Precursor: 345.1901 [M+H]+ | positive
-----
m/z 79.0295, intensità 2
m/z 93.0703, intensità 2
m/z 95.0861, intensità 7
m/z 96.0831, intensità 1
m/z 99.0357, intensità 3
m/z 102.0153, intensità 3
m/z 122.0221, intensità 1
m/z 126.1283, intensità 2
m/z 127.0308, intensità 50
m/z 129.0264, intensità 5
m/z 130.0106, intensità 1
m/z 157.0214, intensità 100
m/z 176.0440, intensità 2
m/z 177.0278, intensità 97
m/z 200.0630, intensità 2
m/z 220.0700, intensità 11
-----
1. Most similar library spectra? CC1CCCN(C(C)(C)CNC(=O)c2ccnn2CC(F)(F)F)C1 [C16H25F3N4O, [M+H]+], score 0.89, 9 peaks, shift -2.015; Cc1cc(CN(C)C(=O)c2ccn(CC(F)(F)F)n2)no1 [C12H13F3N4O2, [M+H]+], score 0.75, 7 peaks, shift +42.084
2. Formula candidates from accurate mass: C16H23F3N4O (+1.2 ppm), C13H25ClN8O (-3.4 ppm), C16H29ClN4S (+7.8 ppm), C18H26F2O4 (+8.4 ppm); 46 CHNOPSFCl formulas within 10 ppm
3. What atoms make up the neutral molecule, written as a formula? C16H23F3N4O
4. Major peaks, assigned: 220.0700 C8H9F3N3O+, 177.0278 C6H4F3N2O+, 157.0214 C6H3F2N2O+, 129.0264 C5H3F2N2+, 95.0861 C7H11+
5. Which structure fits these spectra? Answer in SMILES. C1N(C)CCN(C(=O)c2ccnn2CC(F)(F)F)C12CCCCC2
6. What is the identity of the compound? 4-methyl-1-[1-(2,2,2-trifluoroethyl)-1H-pyrazole-5-carbonyl]-1,4-diazaspiro[5.5]undecane
7. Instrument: Bruker timsTOF Pro 2
8. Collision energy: 60 eV
9. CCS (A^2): 172.7
